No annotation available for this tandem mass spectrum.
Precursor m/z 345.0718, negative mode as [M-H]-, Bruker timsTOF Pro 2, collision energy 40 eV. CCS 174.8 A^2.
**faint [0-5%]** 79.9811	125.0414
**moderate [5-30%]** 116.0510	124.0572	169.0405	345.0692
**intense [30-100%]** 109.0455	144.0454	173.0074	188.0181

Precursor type [M-H]-; M(neutral) = 345.0718 + 1.0073 = 346.0791 Da.
Accurate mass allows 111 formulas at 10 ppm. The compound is C17H15FN2O3S (+1.0 ppm, 11 rings plus double bonds).
How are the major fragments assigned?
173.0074 C7H6FO2S-, loss of C10H8N2O
144.0454 C9H6NO-, loss of C8H8FNO2S
116.0510 C8H6N-, loss of C9H8FNO3S
109.0455 C7H6F-, loss of C10H8N2O3S
Substructure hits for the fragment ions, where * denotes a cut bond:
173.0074 *S(=O)(=O)c1ccc(F)c(C)c1
144.0454 *c1cc(=O)[nH]c2ccccc12
109.0455 *c1ccc(F)c(C)c1
The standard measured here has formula C17H15FN2O3S and structure Cc1cc(S(=O)(=O)NCc2cc(=O)[nH]c3ccccc23)ccc1F.
